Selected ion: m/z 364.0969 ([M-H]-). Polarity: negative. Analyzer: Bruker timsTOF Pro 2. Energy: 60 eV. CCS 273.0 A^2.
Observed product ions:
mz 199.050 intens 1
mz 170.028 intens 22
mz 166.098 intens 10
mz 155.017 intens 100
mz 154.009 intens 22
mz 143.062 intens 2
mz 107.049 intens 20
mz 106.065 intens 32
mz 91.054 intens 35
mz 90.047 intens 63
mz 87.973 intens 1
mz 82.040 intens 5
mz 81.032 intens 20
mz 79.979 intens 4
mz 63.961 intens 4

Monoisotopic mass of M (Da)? 365.1045. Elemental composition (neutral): C16H19N3O5S. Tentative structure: Cc1cc(S(=O)(=O)Nc2ccn(C3CCOCC3)n2)ccc1C(=O)O.
